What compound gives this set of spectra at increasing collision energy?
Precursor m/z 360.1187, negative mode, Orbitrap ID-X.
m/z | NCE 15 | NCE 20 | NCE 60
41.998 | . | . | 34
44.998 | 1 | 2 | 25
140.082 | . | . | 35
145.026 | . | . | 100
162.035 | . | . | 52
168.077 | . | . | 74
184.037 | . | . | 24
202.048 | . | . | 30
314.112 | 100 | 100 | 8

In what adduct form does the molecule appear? [M+HCOO]-
From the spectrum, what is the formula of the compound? C14H16F3N3O2
Assigned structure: C1CNCC1NC(=O)CNC(=O)c1cccc(C(F)(F)F)c1
